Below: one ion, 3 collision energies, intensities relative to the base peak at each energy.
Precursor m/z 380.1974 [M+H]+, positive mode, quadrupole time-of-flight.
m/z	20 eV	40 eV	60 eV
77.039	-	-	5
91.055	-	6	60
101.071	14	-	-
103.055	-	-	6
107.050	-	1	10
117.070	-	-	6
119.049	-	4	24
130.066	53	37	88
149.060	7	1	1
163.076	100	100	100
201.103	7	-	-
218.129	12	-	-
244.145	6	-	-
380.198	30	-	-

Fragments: 218.129 C12H16N3O+, 163.076 C10H11O2+, 130.066 C9H8N+, 119.049 C8H7O+, 101.071 C4H9N2O+, 91.055 C7H7+
Formula: C22H25N3O3
Smiles: C(C)N(Cc1ccc2[nH]ccc2c1)C(=O)NC(C)c1ccc2c(c1)OCCO2
